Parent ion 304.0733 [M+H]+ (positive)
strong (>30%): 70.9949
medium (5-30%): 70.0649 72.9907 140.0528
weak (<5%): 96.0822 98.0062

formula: C12H12F3N3OS
groups: thiazole, trifluoromethyl
smiles: CC(C)c1nc(Cn2nc(C(F)(F)F)ccc2=O)cs1
name: 2-{[2-(propan-2-yl)-1,3-thiazol-4-yl]methyl}-6-(trifluoromethyl)-2,3-dihydropyridazin-3-one
instrument: Bruker timsTOF Pro 2
collision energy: 60 eV
ccs: 161.8
